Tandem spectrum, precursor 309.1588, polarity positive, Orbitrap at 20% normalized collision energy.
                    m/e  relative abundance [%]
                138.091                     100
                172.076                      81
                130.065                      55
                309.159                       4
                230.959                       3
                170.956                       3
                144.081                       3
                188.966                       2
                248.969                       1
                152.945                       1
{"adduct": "[M+H]+", "formula": "C19H20N2O2", "fragments": "172.076 C11H10NO+, 138.091 C8H12NO+, 130.065 C9H8N+", "smiles": "COc1ccc(C)cc1NC(=O)CCc1cccc2[nH]ccc12", "name": "3-(1H-INDOL-4-YL)-N-(2-METHOXY-5-METHYLPHENYL)PROPANAMIDE"}
